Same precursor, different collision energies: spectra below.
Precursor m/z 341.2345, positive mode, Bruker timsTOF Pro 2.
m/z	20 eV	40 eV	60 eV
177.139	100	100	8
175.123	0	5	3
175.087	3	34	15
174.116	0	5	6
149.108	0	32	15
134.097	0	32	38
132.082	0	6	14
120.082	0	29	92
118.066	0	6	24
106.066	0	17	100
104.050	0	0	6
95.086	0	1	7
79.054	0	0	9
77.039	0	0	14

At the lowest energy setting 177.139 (C11H17N2+) is the base peak; at the highest, 106.066 (C7H8N+) is.
- Which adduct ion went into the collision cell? [M+H]+
- Molecular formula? C20H28N4O
- Structure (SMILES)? c1ccccc1N1CCCN(C(=O)NCC2CCC(C#N)CC2)CC1
- State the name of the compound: N-[(4-cyanocyclohexyl)methyl]-4-phenyl-1,4-diazepane-1-carboxamide
